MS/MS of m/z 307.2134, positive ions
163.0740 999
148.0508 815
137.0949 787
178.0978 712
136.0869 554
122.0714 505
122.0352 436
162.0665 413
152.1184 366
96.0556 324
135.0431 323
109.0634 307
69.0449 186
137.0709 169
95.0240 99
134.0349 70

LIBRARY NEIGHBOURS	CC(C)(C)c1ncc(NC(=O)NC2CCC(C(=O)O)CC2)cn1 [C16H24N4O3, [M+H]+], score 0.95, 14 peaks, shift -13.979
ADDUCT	[M+H]+
NEUTRAL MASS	306.2056
FORMULA	C16H26N4O2
PRECURSOR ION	C16H27N4O2+
RDBE	6
GROUPS	urea, pyrimidine
SMILES	CC(NC(=O)Nc1cnc(C(C)(C)C)nc1)C1CCOCC1
NAME	3-(2-tert-butylpyrimidin-5-yl)-1-[1-(oxan-4-yl)ethyl]urea
INSTRUMENT	Bruker timsTOF Pro 2
COLLISION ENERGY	60 eV
CCS	186.4
